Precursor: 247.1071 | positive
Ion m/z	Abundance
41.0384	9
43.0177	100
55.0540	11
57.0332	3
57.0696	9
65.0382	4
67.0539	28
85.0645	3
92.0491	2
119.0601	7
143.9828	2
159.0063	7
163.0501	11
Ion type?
[M+H]+
MONOISOTOPIC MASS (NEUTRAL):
246.1004
Neutral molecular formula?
C13H14N2O3
Diagnostic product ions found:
57.0696 = butyl cation
What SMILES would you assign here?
O=C(O)c1ccc2c(c1)ncn2CC1CCCO1
What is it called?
1-(Oxolan-2-ylmethyl)-1H-1,3-benzodiazole-5-carboxylic acid
Instrument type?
Orbitrap ID-X
Collision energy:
NCE 60%
